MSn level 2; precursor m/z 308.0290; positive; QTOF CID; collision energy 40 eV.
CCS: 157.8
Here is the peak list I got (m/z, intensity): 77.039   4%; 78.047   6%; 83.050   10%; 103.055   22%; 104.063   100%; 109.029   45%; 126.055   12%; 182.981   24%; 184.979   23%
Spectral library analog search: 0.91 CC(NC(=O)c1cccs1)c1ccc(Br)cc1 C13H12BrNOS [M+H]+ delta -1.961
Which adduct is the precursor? [M+H]+
Anyone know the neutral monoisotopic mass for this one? 307.0208
MolecularFormula: C14H14BrNO2
Suggested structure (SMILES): Cc1occc1C(=O)NC(C)c1ccccc1Br
What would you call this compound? N-[1-(2-bromophenyl)ethyl]-2-methylfuran-3-carboxamide
